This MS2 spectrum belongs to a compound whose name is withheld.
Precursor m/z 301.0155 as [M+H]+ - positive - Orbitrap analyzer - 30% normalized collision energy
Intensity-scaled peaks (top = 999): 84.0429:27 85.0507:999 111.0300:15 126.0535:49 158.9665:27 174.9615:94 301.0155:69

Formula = C10H9ClN4O3S
Smiles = O=C(CS(=O)(=O)c1ccc(Cl)cc1)Nc1ncn[nH]1
